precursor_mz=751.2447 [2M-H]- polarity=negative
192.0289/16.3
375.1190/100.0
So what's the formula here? C19H21FN2O3S. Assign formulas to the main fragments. 192.0289 C10H7FNS-. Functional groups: carboxylic acid; amide; benzene ring; piperidine; thiazole; aryl fluoride. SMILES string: C1CCN(C(=O)c2cnc(Cc3ccc(F)cc3)s2)C(CCC(=O)O)C1. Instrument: Bruker timsTOF Pro 2. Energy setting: stepped 20/40/60 eV. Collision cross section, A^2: 262.4.
